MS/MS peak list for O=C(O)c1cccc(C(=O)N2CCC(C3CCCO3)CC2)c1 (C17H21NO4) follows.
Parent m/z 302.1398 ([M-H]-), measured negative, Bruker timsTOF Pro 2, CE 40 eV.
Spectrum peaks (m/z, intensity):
[120.045, 65] [188.108, 82] [216.104, 70] [258.151, 1000]
CCS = 182.5
